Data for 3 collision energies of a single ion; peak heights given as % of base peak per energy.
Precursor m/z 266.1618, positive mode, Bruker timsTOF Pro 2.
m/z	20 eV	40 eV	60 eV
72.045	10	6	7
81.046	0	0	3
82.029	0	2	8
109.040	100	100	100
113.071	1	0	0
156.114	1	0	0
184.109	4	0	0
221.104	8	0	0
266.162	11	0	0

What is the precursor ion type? [M+H]+
Determine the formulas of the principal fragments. 109.040 C5H5N2O+, 72.045 C3H6NO+
Elemental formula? C12H19N5O2
Best-matching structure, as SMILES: C(=O)(c1cnn(C)c1)N1CCN(C(=O)N(C)C)CC1
